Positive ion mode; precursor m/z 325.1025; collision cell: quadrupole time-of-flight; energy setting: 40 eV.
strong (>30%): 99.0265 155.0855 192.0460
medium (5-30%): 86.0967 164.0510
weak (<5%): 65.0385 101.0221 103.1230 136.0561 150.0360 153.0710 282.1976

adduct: [M+H]+
neutral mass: 324.0944
candidate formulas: C8H17FN8OS2 (+0.5 ppm), C15H17FN2O3S (+2.6 ppm), C10H13ClN10O (-3.1 ppm), C13H19F3N2S2 (+3.2 ppm), C13H14F2N6S (-5.1 ppm); 77 CHNOPSFCl formulas within 10 ppm
formula: C15H17FN2O3S
precursor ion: C15H18FN2O3S+
fragments: 192.0460 C10H7FNO2+; 164.0510 C9H7FNO+; 136.0561 C8H7FN+; 99.0265 C5H7S+; 86.0967 C5H12N+
smiles: O=C1CCc2cc(C(=O)NCC3(O)CCSC3)c(F)cc2N1
name: 7-fluoro-N-[(3-hydroxythiolan-3-yl)methyl]-2-oxo-1,2,3,4-tetrahydroquinoline-6-carboxamide
